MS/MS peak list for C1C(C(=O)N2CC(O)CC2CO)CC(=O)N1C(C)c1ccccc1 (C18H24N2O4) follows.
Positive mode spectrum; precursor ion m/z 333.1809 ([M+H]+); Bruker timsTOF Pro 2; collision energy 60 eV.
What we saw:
strong (>30%): 105.070 [C8H9+]
medium (5-30%): 77.039 [C6H5+] 79.055 [C6H7+] 82.066 [C5H8N+] 84.044 [C4H6NO+] 100.076 [C5H10NO+] 103.055 [C8H7+] 154.087 [C8H12NO2+]
weak (<5%): 118.087 [C5H12NO2+] 200.092 [C9H14NO4+]
